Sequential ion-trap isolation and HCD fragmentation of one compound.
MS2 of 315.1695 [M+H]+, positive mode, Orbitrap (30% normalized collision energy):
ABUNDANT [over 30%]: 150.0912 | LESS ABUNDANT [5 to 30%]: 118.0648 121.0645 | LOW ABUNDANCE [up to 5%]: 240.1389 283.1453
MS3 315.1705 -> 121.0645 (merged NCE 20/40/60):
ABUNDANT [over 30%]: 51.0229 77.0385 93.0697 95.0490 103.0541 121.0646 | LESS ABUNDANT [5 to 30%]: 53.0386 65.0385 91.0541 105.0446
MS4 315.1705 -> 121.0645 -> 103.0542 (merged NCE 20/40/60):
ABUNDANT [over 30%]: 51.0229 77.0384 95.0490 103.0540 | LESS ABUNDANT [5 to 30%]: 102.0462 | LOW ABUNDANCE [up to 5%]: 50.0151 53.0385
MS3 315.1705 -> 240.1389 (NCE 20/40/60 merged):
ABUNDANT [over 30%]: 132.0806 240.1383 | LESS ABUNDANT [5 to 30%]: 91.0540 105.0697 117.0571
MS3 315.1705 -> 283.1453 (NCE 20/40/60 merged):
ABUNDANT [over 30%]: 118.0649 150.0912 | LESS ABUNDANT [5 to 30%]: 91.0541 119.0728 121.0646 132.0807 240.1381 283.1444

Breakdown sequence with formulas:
C18H23N2O3+ -(C10H14N2O2)-> C8H9O+ -(H2O)-> C8H7+
C18H23N2O3+ -(CH4O)-> C17H19N2O2+
Formula: C18H22N2O3
Smiles: COc1ccccc1C(CNC(=O)Nc1cccc(C)c1)OC
